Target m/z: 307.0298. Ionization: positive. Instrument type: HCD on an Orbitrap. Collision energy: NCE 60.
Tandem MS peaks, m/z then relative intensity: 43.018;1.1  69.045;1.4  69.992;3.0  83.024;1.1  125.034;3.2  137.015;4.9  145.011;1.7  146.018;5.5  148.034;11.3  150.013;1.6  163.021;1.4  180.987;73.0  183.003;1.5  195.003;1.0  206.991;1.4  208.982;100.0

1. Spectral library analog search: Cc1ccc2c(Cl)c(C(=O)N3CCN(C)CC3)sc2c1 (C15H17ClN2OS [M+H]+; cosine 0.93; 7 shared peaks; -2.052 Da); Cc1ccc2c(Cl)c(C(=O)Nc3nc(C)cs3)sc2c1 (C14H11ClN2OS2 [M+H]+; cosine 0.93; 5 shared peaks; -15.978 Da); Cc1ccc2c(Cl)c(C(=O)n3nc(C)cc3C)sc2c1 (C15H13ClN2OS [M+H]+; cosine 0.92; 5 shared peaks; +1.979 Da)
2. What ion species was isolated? [M+H]+
3. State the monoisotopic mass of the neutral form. 306.0230
4. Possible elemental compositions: C14H11ClN2O2S (-1.5 ppm), C10H9F2N2O5P (+2.6 ppm), C9H11ClF4N2OS (+2.8 ppm), C10H12FN2O4PS (-4.6 ppm); 40 CHNOPSFCl formulas within 5 ppm
5. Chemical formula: C14H11ClN2O2S
6. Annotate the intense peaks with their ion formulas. 208.982 C10H6ClOS+, 180.987 C9H6ClS+, 148.034 C9H8S+, 146.018 C9H6S+, 125.034 C5H5N2O2+
7. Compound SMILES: Cc1ccc2c(Cl)c(C(=O)Nc3cc(C)on3)sc2c1
